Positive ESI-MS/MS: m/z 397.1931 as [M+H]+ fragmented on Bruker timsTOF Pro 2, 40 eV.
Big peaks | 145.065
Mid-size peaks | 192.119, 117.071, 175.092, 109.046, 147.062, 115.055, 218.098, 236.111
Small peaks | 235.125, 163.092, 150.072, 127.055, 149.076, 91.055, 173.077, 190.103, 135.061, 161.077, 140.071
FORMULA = C23H25FN2O3
NAME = N-[(1R)-1-(1-benzofuran-2-yl)ethyl]-4-[(4-fluorophenyl)methyl]-4-hydroxypiperidine-1-carboxamide
SMILES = CC(NC(=O)N1CCC(O)(Cc2ccc(F)cc2)CC1)c1cc2ccccc2o1
